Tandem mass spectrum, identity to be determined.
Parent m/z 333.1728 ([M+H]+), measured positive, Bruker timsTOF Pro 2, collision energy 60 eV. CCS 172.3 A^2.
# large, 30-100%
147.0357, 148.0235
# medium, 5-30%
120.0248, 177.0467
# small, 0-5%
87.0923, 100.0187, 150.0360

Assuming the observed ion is [M+H]+, M is 333.1728 - 1.0073 = 332.1655 Da.
There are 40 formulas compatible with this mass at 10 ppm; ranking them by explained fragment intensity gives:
C17H21FN4O2 +2.0 ppm, 73%
C18H25N2O2P +0.5 ppm, 65%
C12H24N6O3S +7.4 ppm, 64%
C17H24N4OS -4.7 ppm, 41%
C15H20F4N4 +9.4 ppm, 37%
Formula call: C17H21FN4O2 | +2.0 ppm | RDBE 9
Working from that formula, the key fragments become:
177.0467 C9H6FN2O+, loss of C8H16N2O
147.0357 C8H4FN2+, loss of C9H18N2O2
87.0923 C4H11N2+, loss of C13H11FN2O2
Fragment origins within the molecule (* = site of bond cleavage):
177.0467 *Cn1cnc2ccc(F)cc2c1=O
87.0923 *N1CCN(*)CC1
Solution: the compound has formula C17H21FN4O2 and SMILES CC(C)N1CCN(C(=O)Cn2cnc3ccc(F)cc3c2=O)CC1.
